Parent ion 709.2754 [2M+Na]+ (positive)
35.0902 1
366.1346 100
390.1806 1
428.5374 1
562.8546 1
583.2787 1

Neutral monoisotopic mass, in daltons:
343.1433
Elemental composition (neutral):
C20H17N5O
Determine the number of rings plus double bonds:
15
Which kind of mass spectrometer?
Bruker timsTOF Pro 2
Which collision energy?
20 eV
Collision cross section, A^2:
266.8
